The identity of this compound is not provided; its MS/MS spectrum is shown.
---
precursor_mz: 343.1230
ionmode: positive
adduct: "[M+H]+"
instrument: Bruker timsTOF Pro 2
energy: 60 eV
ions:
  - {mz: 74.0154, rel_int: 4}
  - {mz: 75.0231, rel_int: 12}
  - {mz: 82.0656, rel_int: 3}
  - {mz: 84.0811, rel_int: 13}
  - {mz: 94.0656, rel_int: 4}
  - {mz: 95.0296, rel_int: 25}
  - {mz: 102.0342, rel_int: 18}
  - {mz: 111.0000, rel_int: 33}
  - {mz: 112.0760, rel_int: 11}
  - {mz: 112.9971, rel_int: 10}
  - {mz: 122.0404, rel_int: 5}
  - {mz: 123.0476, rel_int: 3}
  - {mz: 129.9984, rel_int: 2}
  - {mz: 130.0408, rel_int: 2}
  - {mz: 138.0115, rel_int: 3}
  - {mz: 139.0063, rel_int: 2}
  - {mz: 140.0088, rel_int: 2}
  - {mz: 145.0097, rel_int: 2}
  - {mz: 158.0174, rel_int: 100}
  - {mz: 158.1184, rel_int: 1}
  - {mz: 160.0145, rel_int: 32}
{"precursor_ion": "C16H21ClFN2O3+", "fragments": "158.0174 C7H6ClFN+; 111.0000 C6H4Cl+; 95.0296 C6H4F+", "formula": "C16H20ClFN2O3", "name": "ethyl 1-{2-[(2-chloro-6-fluorophenyl)amino]acetyl}piperidine-4-carboxylate", "smiles": "CCOC(=O)C1CCN(C(=O)CNc2c(F)cccc2Cl)CC1"}
